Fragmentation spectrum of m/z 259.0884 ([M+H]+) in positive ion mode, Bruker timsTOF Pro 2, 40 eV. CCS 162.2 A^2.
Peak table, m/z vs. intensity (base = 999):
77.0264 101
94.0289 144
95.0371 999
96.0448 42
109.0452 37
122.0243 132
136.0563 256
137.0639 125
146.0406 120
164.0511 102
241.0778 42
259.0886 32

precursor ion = C14H12FN2O2+
fragments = 164.0511 C9H7FNO+, 146.0406 C9H5FN+, 137.0639 C8H8FN+, 136.0563 C8H7FN+, 122.0243 C6H4NO2+, 95.0371 C5H5NO+, 94.0289 C5H4NO+, 77.0264 C5H3N+
formula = C14H11FN2O2
smiles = O=C(c1cc[nH]c(=O)c1)N1CCc2ccc(F)cc21
name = 4-(6-fluoro-2,3-dihydro-1H-indole-1-carbonyl)-1,2-dihydropyridin-2-one
